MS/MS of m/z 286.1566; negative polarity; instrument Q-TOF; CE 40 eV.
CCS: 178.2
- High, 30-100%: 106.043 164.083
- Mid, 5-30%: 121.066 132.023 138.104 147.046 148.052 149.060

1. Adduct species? [M-H]-
2. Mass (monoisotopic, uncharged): 287.1634
3. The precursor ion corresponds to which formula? C16H20N3O2-
4. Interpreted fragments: 164.083 C8H10N3O-, 138.104 C7H12N3-, 106.043 C5H4N3-
5. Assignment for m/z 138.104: C7H12N3-
6. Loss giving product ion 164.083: C8H10O
7. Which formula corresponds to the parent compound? C16H21N3O2
8. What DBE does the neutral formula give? 8
9. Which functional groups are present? amide, methoxy, benzene ring, pyrazole
10. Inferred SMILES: COc1cccc(CC(=O)Nc2cc(C(C)(C)C)n[nH]2)c1
11. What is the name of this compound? N-(3-tert-butyl-1H-pyrazol-5-yl)-2-(3-methoxyphenyl)acetamide
